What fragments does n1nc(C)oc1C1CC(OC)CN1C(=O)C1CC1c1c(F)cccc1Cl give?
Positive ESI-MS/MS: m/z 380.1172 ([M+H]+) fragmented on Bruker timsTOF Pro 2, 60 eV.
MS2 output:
m/z,intensidade,atribuição
68.0507,0.04,C4H6N+
100.0764,0.11,C5H10NO+
133.0457,0.56,C9H6F+
134.0534,1.00,C9H7F+
143.0066,0.45,C7H5ClF+
149.0160,0.05,
162.0485,0.17,
169.0224,0.11,C9H7ClF+
197.0173,0.03,C10H7ClFO+
